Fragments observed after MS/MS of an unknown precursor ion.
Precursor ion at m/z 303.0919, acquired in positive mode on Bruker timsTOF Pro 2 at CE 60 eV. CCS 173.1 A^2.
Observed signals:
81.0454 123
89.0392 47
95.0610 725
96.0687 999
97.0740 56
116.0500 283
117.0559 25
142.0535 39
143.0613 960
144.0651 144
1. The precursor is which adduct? [M+H]+
2. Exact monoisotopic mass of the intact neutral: 302.0837
3. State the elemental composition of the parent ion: C14H15N4O2S+
4. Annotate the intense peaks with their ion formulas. 143.0613 C9H7N2+, 142.0535 C9H6N2+, 116.0500 C8H6N+, 96.0687 C5H8N2+, 95.0610 C5H7N2+, 89.0392 C7H5+, 81.0454 C4H5N2+
5. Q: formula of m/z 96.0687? C5H8N2+
6. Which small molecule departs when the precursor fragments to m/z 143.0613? C5H8N2O2S
7. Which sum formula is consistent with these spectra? C14H14N4O2S
8. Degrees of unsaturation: 10
9. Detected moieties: aniline nitrogen; nitrile; sulfonamide; benzene ring; pyrazole
10. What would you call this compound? 1-[(3,5-dimethyl-1H-pyrazol-4-yl)sulfonyl]-2,3-dihydro-1H-indole-6-carbonitrile
11. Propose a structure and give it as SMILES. N1(S(=O)(=O)c2c(C)n[nH]c2C)CCc2ccc(C#N)cc21
